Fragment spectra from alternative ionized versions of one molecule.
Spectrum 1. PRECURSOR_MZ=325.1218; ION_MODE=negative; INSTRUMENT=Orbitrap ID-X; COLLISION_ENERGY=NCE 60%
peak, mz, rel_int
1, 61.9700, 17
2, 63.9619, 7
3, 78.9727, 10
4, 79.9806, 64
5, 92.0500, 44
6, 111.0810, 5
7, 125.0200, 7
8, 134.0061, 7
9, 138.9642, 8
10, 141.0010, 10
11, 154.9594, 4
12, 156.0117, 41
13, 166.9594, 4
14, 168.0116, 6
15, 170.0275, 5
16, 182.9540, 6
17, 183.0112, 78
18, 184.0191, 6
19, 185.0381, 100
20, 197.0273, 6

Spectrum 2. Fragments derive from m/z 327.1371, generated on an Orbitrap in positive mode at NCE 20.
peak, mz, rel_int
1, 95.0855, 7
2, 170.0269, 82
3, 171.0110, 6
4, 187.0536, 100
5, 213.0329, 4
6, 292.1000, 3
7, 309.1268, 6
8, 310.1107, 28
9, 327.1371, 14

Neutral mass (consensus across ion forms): 326.1291 from 325.1218 as [M-H]-, 326.1298 from 327.1371 as [M+H]+
Based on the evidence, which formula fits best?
C15H22N2O4S
What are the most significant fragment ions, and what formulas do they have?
from the [M-H]- precursor, 185.0381 C7H9N2O2S-; 183.0112 C8H7O3S-; 156.0117 C6H6NO2S-; 92.0500 C6H6N-; 79.9806 H2NO2S-
Proposed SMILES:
NS(=O)(=O)c1ccccc1CNC(=O)C(O)C1CCCCC1
